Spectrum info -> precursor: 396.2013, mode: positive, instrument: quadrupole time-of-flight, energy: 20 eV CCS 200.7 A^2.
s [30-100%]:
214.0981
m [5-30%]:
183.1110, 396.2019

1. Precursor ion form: [M+H]+
2. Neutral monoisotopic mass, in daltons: 395.1933
3. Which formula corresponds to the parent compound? C19H24F3N5O
4. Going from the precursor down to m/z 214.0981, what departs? C7H13F3N2
5. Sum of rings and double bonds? 9
6. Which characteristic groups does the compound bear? tertiary amine; urea; benzene ring; piperazine; pyrazole; trifluoromethyl
7. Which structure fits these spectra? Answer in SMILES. c1(C)cc(NC(=O)N2CCN(CC(F)(F)F)C(C)C2)nn1-c1ccc(C)cc1
8. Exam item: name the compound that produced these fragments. 3-methyl-N-[5-methyl-1-(4-methylphenyl)-1H-pyrazol-3-yl]-4-(2,2,2-trifluoroethyl)piperazine-1-carboxamide
